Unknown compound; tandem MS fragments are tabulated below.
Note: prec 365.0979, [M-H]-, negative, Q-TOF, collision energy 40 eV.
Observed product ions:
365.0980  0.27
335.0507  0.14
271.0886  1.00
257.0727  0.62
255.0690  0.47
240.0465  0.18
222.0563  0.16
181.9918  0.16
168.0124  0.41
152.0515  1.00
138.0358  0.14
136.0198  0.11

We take [M-H]-, so the intact neutral weighs 365.0979 + 1.0073 = 366.1052 Da.
127 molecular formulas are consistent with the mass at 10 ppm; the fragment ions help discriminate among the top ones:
C17H19FN2O4S +0.6 ppm, 100%
C10H19FN8O2S2 -1.3 ppm, 97%
C16H17F2N4O2P -1.5 ppm, 100%
C13H18N8OS2 +1.8 ppm, 100%
Tied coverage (C17H19FN2O4S / C13H18N8OS2). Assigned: C17H19FN2O4S | +0.6 ppm | RDBE 9
Explained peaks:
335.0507 C15H12FN2O4S-, loss of C2H6
271.0886 C15H12FN2O2-, loss of C2H6O2S
181.9918 C7H4NO3S-, loss of C10H14FNO
168.0124 C7H6NO2S-, loss of C10H12FNO2
152.0515 C8H7FNO-, loss of C9H11NO3S
Fragment-to-structure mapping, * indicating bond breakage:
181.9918 *C(=O)c1ccccc1NS(*)(=O)=O
168.0124 *c1ccccc1NS(C)(=O)=O
Verdict: N-[(3-fluoro-4-methoxyphenyl)methyl]-2-methanesulfonamido-N-methylbenzamide, formula C17H19FN2O4S, SMILES COc1ccc(CN(C)C(=O)c2ccccc2NS(C)(=O)=O)cc1F.
